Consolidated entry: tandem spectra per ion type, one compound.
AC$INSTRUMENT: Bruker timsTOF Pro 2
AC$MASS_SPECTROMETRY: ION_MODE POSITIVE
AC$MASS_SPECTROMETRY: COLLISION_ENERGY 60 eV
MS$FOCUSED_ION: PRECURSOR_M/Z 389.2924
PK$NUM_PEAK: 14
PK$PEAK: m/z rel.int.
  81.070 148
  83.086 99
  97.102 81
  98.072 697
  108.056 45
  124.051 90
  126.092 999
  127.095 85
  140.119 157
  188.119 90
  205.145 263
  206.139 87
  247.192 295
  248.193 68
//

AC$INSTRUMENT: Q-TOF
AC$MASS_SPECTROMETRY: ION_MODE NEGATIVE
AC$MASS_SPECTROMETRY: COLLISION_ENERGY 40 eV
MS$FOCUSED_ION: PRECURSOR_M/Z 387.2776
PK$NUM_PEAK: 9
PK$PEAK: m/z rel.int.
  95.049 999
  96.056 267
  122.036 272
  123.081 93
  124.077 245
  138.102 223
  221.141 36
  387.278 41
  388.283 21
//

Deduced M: 388.2851 from 389.2924 as [M+H]+; 388.2849 from 387.2776 as [M-H]-.
Formula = C22H36N4O2
Fragments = from the [M+H]+ precursor, 247.192 C14H23N4+, 205.145 C11H17N4+, 140.119 C7H14N3+, 126.092 C7H12NO+, 98.072 C4H8N3+
Smiles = Cc1cc(NC(=O)C2CCC(NC(=O)CC3CCCCC3)CC2)nn1C(C)C
Name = 4-(2-cyclohexylacetamido)-N-[5-methyl-1-(propan-2-yl)-1H-pyrazol-3-yl]cyclohexane-1-carboxamide
